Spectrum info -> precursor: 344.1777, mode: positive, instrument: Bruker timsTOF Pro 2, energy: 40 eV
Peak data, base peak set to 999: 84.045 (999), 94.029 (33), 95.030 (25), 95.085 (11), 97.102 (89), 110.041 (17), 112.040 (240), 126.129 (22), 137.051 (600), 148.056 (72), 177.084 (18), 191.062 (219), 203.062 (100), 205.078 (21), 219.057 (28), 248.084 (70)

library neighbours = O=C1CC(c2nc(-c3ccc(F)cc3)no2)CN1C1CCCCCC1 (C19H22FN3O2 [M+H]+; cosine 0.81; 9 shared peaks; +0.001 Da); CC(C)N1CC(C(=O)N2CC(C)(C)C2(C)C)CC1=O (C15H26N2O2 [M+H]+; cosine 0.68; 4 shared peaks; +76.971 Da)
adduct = [M+NH4]+
neutral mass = 326.1442
formula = C16H20F2N2O3
smiles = O=C(CCc1cc(F)ccc1F)NCCC(=O)N1CCOCC1
